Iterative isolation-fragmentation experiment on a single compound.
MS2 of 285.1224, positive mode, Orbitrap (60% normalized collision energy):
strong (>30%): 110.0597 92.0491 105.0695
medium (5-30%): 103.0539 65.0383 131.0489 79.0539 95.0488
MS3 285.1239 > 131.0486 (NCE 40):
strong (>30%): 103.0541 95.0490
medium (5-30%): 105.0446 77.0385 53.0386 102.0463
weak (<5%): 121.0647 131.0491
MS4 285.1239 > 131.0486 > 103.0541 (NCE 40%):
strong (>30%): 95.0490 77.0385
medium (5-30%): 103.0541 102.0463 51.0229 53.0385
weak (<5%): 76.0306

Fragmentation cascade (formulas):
C16H17N2O3+ -(C7H10N2O2)-> C9H7O+ -(CO)-> C8H7+
ADDUCT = [M+H]+
FORMULA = C16H16N2O3
SMILES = c1cc(C)nc(C(=O)NCCc2ccc(C(=O)O)cc2)c1
